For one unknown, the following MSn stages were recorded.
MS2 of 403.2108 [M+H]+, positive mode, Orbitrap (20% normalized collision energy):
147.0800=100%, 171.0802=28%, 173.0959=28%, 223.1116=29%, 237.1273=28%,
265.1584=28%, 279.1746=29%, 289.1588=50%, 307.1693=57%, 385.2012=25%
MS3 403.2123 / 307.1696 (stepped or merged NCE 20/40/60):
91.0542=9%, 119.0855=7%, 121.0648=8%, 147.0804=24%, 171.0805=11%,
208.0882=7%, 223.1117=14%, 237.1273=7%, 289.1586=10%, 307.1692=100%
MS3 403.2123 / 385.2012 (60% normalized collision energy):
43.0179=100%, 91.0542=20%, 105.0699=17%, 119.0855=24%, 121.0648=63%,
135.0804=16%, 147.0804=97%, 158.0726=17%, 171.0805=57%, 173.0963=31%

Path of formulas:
C23H31O6+, minus C2H8O4 gives C21H23O2+
C23H31O6+, minus H2O gives C23H29O5+
{"formula": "C23H30O6", "smiles": "CC(=O)OCC(=O)C1(O)CCC2C3CCC4=CC(=O)C=CC4(C)C3C(O)CC21C", "name": "prednisolone acetate"}
